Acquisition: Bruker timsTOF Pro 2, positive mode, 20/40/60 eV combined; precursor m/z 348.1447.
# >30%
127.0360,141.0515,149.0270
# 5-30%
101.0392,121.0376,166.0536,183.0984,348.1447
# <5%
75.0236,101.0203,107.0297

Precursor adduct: [M+H]+. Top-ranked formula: C16H23F2NO3S. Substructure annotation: amide; benzene ring; aryl fluoride. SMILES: CC(C)(C)C(NC(=O)CCCS(C)(=O)=O)c1ccc(F)cc1F.
